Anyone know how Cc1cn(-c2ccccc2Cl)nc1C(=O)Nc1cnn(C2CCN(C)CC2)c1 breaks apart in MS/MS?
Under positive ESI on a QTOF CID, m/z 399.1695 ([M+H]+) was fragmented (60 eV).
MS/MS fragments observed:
# mass	int	assignment
219.033	29	C11H8ClN2O+
184.063	2
155.061	13	C10H7N2+
138.011	3
98.097	100	C6H12N+
96.082	8	C6H10N+
83.074	7	C5H9N+
70.066	35	C4H8N+
Collision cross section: 210.2
